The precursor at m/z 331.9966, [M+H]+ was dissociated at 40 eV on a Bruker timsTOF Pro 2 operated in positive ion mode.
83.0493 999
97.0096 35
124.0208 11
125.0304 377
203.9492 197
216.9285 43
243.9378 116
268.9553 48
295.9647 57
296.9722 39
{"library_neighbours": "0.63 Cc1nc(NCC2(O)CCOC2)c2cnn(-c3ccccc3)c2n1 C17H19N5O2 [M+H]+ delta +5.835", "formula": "C12H14BrNO3S", "precursor_ion": "C12H15BrNO3S+", "rdbe": "6", "smiles": "CC1CC1C(=O)NC(Cc1sccc1Br)C(=O)O"}
